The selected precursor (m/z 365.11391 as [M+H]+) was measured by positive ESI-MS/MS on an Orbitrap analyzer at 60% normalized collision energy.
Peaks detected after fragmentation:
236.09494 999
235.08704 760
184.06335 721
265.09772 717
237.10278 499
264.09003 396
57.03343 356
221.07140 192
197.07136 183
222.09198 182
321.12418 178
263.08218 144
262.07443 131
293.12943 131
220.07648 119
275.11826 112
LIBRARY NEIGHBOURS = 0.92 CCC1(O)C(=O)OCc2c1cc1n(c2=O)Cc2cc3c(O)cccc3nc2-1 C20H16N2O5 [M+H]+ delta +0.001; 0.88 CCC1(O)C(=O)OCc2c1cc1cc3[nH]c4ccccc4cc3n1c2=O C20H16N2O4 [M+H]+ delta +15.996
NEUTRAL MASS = 364.1059
CANDIDATE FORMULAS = C20H16N2O5 (+2.0 ppm), C13H14ClFN10 (-2.5 ppm), C11H21N6O4PS (-4.5 ppm), C11H22ClFN2O8 (+4.8 ppm); 63 CHNOPSFCl formulas within 5 ppm
FORMULA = C20H16N2O5
FRAGMENTS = 321.12418 C19H17N2O3+; 265.09772 C16H13N2O2+; 264.09003 C16H12N2O2+; 237.10278 C15H13N2O+; 236.09494 C15H12N2O+; 235.08704 C15H11N2O+; 221.07140 C14H9N2O+; 57.03343 C3H5O+
RDBE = 14
NP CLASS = Alkaloids; Tryptophan alkaloids; Pyrroloquinoline alkaloids
SMILES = n12c(cc3c(c1=O)COC(=O)C3(O)CC)-c1nc3ccc(O)cc3cc1C2
NAME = 10-Hydroxycamptothecin
REPORTED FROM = Camptotheca acuminata
